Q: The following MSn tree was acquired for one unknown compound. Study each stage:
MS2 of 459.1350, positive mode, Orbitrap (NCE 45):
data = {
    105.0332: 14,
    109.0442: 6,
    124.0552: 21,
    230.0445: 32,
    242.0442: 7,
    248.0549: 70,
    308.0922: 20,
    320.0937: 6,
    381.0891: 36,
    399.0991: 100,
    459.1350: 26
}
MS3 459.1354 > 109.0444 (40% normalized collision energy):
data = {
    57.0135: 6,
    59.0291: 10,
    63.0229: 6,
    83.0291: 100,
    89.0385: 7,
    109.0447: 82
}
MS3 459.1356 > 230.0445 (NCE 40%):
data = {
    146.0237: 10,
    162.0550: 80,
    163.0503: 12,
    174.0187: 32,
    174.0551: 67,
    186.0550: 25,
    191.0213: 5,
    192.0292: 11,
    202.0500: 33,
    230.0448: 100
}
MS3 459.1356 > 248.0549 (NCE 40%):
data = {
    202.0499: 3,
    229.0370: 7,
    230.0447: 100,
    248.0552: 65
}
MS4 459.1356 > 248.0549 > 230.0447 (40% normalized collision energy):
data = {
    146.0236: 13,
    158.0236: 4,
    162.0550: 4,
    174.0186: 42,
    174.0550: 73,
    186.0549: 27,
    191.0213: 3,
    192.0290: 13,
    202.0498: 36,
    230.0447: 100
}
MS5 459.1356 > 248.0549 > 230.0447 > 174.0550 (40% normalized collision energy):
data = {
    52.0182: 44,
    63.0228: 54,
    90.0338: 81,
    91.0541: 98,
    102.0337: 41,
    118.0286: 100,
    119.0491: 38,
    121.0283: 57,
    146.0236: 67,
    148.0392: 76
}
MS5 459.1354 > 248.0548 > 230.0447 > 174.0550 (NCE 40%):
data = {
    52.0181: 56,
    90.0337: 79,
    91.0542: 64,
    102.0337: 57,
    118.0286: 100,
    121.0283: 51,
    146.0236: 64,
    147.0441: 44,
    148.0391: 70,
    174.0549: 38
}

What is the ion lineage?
C26H20FN2O5+ -(C14H12FNO)-> C12H8NO4+
Q: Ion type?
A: [M+H]+
Q: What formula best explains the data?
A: C26H19FN2O5
Q: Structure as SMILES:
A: O=C(Cn1cc(C(=O)c2ccccc2)c(=O)c2cc3c(cc21)OCCO3)Nc1ccc(F)cc1
